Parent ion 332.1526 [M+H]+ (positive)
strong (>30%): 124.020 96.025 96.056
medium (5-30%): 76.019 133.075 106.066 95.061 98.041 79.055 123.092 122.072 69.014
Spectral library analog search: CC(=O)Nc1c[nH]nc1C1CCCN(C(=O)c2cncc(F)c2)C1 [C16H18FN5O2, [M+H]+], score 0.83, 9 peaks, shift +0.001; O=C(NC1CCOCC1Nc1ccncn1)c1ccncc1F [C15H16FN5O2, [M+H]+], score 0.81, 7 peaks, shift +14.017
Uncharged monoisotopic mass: 331.1445
Q: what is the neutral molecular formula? C16H18FN5O2
Which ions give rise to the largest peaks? 133.075 C8H9N2+, 124.020 C6H3FNO+, 106.066 C7H8N+, 98.041 C5H5FN+, 96.025 C5H3FN+
Detected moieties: amide, pyridine, piperidine, pyrazole, aryl fluoride
Suggested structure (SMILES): CC(=O)Nc1c[nH]nc1C1CCCN(C(=O)c2ccncc2F)C1
Which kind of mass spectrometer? Bruker timsTOF Pro 2
Energy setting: 60 eV
